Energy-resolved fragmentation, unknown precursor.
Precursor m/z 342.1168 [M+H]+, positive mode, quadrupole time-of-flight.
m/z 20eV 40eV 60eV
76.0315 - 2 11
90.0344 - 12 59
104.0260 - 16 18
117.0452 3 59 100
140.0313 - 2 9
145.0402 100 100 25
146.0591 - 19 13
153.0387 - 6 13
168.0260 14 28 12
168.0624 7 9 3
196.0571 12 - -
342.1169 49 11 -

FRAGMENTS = 196.0571 C10H8F2NO+; 168.0260 C8H4F2NO+; 153.0387 C8H5F2N+; 146.0591 C9H8NO+
FORMULA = C17H13F2N5O
SMILES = O=C(c1ccc(-n2cnnn2)cc1)N1CCCc2cc(F)c(F)cc21
